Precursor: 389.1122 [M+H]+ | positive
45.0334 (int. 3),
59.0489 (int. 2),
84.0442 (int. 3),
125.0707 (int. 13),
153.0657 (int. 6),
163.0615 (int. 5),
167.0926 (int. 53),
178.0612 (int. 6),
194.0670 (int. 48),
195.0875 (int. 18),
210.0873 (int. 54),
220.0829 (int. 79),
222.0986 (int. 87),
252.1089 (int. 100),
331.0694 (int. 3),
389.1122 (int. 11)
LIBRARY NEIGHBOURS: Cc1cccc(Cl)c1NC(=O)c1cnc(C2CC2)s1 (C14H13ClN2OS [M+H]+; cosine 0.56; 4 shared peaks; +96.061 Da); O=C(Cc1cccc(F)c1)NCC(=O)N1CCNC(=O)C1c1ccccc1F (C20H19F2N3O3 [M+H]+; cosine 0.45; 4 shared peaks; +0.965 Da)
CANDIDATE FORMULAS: C17H17ClN6O3 (-0.4 ppm), C10H16F4N8O2S (-1.0 ppm), C11H20F3N6O2PS (-2.3 ppm), C14H23ClF2N2O4S (+3.6 ppm); 85 CHNOPSFCl formulas within 5 ppm
FORMULA: C17H17ClN6O3
GROUPS: methoxy; benzene ring; imidazole; pyrimidine; aryl chloride
SMILES: COCCn1c2c(=O)n(C)c(=O)n(C)c2n2c(-c3ccc(Cl)cc3)nnc12
INSTRUMENT: Orbitrap ID-X
COLLISION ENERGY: 30% (normalized)
